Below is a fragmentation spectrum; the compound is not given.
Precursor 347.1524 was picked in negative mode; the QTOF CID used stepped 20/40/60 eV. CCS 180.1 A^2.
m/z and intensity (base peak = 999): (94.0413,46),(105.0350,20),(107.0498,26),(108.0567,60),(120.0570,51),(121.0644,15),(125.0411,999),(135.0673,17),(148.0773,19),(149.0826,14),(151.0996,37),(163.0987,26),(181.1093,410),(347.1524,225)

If [M-H]- is correct, the neutral compound is 347.1524 + 1.0073 = 348.1597 Da.
Elemental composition C17H21FN4O3 (-0.3 ppm, RDBE 9), picked from 60 formulas within 10 ppm.
MS2 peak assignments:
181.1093 C8H13N4O-, loss of C9H7FO2
125.0411 C7H6FO-, loss of C10H14N4O2
120.0570 C6H6N3-, loss of C11H14FNO3
108.0567 C5H6N3-, loss of C12H14FNO3
94.0413 C4H4N3-, loss of C13H16FNO3
Final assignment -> 2-(2-fluoro-5-methylphenoxy)-N-methyl-N-{[(2S,3S)-3-(1H-1,2,4-triazol-5-yl)oxolan-2-yl]methyl}acetamide, C17H21FN4O3, Cc1ccc(F)c(OCC(=O)N(C)CC2OCCC2c2ncn[nH]2)c1
